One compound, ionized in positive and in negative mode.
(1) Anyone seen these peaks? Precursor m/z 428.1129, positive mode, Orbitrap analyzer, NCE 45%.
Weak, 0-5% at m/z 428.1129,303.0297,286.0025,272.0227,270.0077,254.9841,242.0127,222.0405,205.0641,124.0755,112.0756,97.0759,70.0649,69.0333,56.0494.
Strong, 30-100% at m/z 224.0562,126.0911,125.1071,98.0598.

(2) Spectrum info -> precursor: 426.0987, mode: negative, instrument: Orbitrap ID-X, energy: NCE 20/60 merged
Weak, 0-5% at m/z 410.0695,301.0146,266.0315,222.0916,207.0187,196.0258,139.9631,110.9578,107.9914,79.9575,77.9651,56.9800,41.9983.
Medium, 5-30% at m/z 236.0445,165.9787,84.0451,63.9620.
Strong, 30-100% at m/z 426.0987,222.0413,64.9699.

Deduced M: 427.1056 from 428.1129 as [M+H]+; 427.1060 from 426.0987 as [M-H]-.
formula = C18H25N3O3S3
fragments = from the [M+H]+ precursor, 270.0077 C11H12NOS3+, 224.0562 C11H14NS2+, 126.0911 C7H12NO+, 125.1071 C7H13N2+, 98.0598 C5H8NO+
smiles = CC(C)(C)c1csc(-c2csc(S(=O)(=O)NCCCN3CCCC3=O)c2)n1
name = 4-(4-tert-butyl-1,3-thiazol-2-yl)-N-[3-(2-oxopyrrolidin-1-yl)propyl]thiophene-2-sulfonamide
